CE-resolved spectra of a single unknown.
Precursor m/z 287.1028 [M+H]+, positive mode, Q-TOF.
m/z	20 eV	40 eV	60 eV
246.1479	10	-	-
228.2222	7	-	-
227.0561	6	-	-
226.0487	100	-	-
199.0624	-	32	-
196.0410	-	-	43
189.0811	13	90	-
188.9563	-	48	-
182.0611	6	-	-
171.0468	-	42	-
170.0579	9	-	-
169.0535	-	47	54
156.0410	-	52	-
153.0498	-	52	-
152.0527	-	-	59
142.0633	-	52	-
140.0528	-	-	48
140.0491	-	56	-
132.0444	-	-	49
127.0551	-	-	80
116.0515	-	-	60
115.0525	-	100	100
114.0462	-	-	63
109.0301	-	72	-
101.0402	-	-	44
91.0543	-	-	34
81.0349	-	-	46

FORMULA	C15H14N2O4
SMILES	CON(C)C(=O)c1occc1COc1cccc(C#N)c1
